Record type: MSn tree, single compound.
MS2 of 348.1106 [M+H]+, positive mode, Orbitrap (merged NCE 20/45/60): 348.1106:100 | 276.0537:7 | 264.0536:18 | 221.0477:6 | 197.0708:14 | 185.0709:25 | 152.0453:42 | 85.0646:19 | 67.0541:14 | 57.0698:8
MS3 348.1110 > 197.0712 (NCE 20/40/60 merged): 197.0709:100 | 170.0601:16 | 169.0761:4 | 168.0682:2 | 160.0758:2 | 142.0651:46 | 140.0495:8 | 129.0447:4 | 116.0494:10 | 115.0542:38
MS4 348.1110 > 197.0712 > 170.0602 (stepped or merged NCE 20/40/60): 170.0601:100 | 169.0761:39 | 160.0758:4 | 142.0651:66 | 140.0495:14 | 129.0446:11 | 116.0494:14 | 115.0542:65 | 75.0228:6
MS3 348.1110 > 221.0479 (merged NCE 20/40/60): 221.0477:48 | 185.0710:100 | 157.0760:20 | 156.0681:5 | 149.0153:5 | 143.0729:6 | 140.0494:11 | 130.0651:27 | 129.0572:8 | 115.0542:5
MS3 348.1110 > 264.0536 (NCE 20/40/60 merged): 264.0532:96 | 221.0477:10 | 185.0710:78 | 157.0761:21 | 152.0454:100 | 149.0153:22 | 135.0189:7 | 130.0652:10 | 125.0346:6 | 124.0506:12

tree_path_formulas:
C17H19ClN3O3+ -(C5H10ClNO2)-> C12H9N2O+ -(CHN)-> C11H8NO+
C17H19ClN3O3+ -(C6H9NO2)-> C11H10ClN2O+
C17H19ClN3O3+ -(C5H8O)-> C12H11ClN3O2+
formula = C17H18ClN3O3
smiles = O=C1NC2=C(C(=O)N(CC3CCCO3)C2)C(c2ccccc2Cl)N1
